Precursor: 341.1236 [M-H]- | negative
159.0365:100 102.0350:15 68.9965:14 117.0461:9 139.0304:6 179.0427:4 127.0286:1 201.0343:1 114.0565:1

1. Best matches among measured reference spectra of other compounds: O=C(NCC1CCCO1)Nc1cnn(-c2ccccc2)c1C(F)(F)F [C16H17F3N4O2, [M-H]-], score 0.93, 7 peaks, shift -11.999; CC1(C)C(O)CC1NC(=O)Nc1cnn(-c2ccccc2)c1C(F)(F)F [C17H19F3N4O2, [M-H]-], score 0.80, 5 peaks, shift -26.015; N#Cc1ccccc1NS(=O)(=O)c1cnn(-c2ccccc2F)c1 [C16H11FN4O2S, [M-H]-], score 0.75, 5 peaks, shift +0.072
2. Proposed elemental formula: C15H17F3N4O2
3. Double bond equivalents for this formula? 8
4. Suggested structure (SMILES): CC(C)(CO)NC(=O)Nc1cnn(-c2ccccc2)c1C(F)(F)F
5. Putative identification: 3-(1-hydroxy-2-methylpropan-2-yl)-1-[1-phenyl-5-(trifluoromethyl)-1H-pyrazol-4-yl]urea
6. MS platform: Bruker timsTOF Pro 2
7. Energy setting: 60 eV
8. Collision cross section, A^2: 179.8
